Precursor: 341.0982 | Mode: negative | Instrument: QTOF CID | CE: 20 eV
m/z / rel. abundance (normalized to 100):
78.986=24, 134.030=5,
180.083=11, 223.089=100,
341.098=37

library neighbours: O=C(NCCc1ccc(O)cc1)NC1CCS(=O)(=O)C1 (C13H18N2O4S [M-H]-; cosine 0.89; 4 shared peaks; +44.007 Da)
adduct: [M-H]-
formula: C15H19FN2O4S
smiles: O=C(NC1CCS(=O)(=O)C1)NC1CCCOc2ccc(F)cc21
